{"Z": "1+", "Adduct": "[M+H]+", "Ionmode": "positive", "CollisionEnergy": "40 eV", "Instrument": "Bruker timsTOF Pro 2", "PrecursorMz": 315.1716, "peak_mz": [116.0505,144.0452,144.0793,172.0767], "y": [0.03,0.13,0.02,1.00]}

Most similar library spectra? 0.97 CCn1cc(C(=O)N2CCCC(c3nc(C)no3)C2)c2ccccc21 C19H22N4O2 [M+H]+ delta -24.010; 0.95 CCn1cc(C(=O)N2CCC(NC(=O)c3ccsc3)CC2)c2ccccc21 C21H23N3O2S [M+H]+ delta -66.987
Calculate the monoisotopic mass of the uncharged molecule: 314.1630
Which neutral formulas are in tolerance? C18H22N2O3 (+4.1 ppm), C14H26F3O2P (+6.6 ppm), C13H23ClN6O (+6.8 ppm); 36 CHNOPSFCl formulas within 10 ppm
Deduce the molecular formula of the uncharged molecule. C18H22N2O3
What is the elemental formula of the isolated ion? C18H23N2O3+
Functional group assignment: carboxylic acid; amide; benzene ring; indole
Q: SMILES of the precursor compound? c1ccc2c(c1)c(C(=O)N(CC(C)C(=O)O)C1CC1)cn2CC
